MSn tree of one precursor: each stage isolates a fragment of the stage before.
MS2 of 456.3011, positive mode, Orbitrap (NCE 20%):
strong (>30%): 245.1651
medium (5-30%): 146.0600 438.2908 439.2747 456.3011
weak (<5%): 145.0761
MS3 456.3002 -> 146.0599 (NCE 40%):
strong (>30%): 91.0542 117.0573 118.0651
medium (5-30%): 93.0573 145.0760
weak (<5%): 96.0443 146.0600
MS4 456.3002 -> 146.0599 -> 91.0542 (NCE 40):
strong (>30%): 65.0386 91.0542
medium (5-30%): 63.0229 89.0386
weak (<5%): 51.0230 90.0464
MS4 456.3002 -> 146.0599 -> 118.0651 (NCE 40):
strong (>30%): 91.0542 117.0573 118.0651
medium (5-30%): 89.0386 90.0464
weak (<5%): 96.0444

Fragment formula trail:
C30H38N3O+ -(C21H30N2)-> C9H8NO+ -(C2HNO)-> C7H7+
C30H38N3O+ -(C21H30N2)-> C9H8NO+ -(CO)-> C8H8N+
ADDUCT: [M+H]+
FORMULA: C30H37N3O
NAME: (1R,2R)-2-PCCA
SMILES: CCCc1ccc(-c2ccc(N(CC(N)C(C)CC)C(=O)C3CC3c3ccccn3)cc2)cc1
